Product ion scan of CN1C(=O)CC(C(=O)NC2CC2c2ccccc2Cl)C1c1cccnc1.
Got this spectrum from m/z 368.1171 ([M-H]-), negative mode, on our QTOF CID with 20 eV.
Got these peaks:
368.117/100,201.068/23,248.049/20,218.094/8,247.041/7,311.096/7,149.017/4
